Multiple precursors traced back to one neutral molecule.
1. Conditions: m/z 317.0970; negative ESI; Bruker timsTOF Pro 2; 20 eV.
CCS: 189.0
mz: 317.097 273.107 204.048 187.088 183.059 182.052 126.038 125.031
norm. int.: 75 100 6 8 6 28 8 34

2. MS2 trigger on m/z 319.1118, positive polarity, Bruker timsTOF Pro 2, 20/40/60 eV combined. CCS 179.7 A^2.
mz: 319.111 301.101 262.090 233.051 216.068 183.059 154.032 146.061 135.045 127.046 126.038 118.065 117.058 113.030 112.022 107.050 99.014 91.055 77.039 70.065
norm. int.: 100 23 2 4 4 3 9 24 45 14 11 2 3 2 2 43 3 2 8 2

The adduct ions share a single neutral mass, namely 318.1043 from 317.0970 as [M-H]-, 318.1045 from 319.1118 as [M+H]+.
formula	C16H18N2O3S
fragments	from the [M-H]- precursor, 273.107 C15H17N2OS-, 183.059 C8H11N2OS-, 182.052 C8H10N2OS-, 126.038 C6H8NS-, 125.031 C6H7NS-
smiles	C(c1ccc(C(=O)O)cc1)N(C)C(=O)c1cnc(CCC)s1
